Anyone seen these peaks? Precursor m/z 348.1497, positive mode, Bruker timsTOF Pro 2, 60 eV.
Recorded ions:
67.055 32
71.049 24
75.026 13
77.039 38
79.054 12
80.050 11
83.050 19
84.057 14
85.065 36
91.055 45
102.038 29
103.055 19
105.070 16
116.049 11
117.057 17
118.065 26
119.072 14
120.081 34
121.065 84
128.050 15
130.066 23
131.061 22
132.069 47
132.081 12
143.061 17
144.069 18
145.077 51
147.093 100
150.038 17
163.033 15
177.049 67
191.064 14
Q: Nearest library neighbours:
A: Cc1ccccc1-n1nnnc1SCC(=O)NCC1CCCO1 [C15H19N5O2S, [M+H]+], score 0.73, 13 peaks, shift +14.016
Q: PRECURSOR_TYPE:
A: [M+H]+
Q: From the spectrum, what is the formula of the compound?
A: C16H21N5O2S
Q: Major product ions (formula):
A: 91.055 C7H7+; 85.065 C5H9O+; 77.039 C6H5+
Q: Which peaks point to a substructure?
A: 77.039 = phenyl
Q: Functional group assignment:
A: amide; thioether; benzene ring
Q: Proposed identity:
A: 2-{[1-(2,5-dimethylphenyl)-1H-1,2,3,4-tetrazol-5-yl]sulfanyl}-N-[(oxolan-2-yl)methyl]acetamide
Q: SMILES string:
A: Cc1ccc(C)c(-n2nnnc2SCC(=O)NCC2CCCO2)c1
